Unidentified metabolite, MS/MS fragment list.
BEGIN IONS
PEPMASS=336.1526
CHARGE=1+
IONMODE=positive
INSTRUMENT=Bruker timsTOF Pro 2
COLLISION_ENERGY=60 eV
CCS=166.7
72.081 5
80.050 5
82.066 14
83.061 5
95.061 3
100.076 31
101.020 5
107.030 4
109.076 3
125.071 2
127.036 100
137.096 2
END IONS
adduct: [M+H]+
formula: C17H19F2N3O2
smiles: Cn1cc(C2(C)CN(C(=O)Cc3cc(F)ccc3F)CCO2)cn1
